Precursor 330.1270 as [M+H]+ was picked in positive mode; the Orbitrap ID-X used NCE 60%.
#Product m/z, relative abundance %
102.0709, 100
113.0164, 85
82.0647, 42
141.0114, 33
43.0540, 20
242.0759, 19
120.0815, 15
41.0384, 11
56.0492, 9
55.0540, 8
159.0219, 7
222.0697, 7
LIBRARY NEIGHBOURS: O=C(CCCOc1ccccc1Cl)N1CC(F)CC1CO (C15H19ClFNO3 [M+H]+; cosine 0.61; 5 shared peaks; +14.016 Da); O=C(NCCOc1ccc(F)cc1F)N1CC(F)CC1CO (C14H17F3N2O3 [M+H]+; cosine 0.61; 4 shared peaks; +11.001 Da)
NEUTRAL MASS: 329.1209
FORMULA: C14H20FN3O3S
RDBE: 6
SMILES: C(=O)(Cc1csc(NC(=O)C(C)C)n1)N1CC(F)CC1CO
